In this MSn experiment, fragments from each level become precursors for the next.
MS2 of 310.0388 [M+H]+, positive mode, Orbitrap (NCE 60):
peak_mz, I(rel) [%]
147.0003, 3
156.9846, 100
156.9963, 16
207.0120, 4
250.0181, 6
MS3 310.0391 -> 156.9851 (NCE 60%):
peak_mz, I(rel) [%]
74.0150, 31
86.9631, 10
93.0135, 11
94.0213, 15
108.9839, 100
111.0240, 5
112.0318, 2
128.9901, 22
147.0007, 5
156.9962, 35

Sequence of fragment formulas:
C13H10ClFN3O3+ -(C6H7N3O2)-> C7H3ClFO+
formula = C13H9ClFN3O3
smiles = COC(=O)c1nccnc1NC(=O)c1cc(Cl)ccc1F
name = methyl 3-(5-chloro-2-fluorobenzamido)pyrazine-2-carboxylate
